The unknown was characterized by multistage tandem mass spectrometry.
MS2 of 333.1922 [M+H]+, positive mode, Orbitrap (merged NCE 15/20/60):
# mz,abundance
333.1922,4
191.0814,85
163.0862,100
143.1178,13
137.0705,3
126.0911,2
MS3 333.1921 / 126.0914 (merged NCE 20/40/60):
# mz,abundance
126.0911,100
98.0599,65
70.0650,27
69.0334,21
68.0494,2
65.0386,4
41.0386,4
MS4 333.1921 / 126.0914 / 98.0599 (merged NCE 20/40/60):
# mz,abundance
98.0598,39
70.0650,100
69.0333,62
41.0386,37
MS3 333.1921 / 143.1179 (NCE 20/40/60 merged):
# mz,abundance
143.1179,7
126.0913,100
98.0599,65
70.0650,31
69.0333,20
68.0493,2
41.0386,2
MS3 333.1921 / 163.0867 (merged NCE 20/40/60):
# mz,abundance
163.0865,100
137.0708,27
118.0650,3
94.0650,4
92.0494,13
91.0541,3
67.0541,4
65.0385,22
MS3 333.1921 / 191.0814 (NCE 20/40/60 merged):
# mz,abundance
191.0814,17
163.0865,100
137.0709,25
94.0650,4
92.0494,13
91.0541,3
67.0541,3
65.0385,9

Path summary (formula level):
C17H25N4O3+, minus C10H13N3O2 gives C7H12NO+, minus C2H4 gives C5H8NO+
C17H25N4O3+, minus C10H10N2O2 gives C7H15N2O+
C17H25N4O3+, minus C8H14N2O2 gives C9H11N2O+
C17H25N4O3+, minus C7H14N2O gives C10H11N2O2+
Candidate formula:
C17H24N4O3
Annotation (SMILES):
C1CCc2cc(=O)n(C(C)C(=O)NCCCN3CCCC3=O)nc21
